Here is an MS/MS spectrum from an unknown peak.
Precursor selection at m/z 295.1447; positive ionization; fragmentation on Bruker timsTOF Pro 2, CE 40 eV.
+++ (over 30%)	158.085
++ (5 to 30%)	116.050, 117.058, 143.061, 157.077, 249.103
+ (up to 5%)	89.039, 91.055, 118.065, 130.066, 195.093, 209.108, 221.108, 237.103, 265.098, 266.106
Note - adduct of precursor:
[M+H]+
Composition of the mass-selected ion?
C18H19N2O2+
Formula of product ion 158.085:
C10H10N2+
Q: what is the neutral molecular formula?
C18H18N2O2
Which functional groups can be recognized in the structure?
benzene ring, pyrimidine
Top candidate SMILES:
CCOc1ccccc1OCc1nc(C)c2ccccc2n1
